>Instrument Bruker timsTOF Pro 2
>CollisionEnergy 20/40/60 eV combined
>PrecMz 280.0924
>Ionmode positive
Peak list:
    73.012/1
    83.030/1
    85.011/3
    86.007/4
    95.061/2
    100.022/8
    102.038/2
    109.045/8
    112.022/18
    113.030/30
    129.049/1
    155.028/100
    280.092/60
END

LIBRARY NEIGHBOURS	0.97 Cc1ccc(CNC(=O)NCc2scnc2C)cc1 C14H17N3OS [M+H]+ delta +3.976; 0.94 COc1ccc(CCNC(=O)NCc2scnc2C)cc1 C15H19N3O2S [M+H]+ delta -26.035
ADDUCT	[M+H]+
NEUTRAL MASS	279.0842
CANDIDATE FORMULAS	C9H17ClF3NO3 (+0.8 ppm), C13H14FN3OS (+3.4 ppm), C10H18NO6P (-7.3 ppm), C14H15FNO2P (+9.6 ppm); 31 CHNOPSFCl formulas within 10 ppm
FORMULA	C13H14FN3OS
PRECURSOR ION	C13H15FN3OS+
FRAGMENTS	155.028 C6H7N2OS+; 113.030 C5H7NS+; 109.045 C7H6F+
DIAGNOSTIC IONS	109.045 = fluorobenzyl
SMILES	c1cc(CNC(=O)NCc2scnc2C)ccc1F
NAME	1-[(4-fluorophenyl)methyl]-3-[(4-methyl-1,3-thiazol-5-yl)methyl]urea
